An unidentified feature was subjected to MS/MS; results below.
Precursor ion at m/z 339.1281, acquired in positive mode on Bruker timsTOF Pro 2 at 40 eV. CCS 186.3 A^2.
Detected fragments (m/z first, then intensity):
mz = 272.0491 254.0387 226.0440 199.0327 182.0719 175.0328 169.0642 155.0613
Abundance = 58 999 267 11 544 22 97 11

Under [M+H]+, neutral M equals 339.1281 - 1.0073 = 338.1208 Da.
Of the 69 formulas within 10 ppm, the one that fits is C18H18N4OS (+2.0 ppm, RDBE 12).
With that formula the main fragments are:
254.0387 C13H8N3OS+, loss of piperidine (C5H11N)
226.0440 C12H8N3S+, loss of C6H11NO
Conclusion: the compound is O=C(c1csc(-c2cnn(-c3ccccc3)c2)n1)N1CCCCC1, formula C18H18N4OS.
